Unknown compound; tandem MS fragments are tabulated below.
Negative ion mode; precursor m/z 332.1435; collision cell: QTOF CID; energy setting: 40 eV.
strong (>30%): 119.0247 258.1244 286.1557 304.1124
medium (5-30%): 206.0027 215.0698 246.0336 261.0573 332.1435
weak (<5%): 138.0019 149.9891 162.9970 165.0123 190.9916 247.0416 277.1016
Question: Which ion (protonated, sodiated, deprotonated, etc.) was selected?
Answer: [M-H]-
Question: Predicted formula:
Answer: C17H23N3O2S
Question: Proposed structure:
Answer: CSc1[nH]c(=O)c(C(=O)NCC2(CC(C)C)CCC2)cc1C#N
Question: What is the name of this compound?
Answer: 5-cyano-N-{[1-(2-methylpropyl)cyclobutyl]methyl}-6-(methylsulfanyl)-2-oxo-1,2-dihydropyridine-3-carboxamide
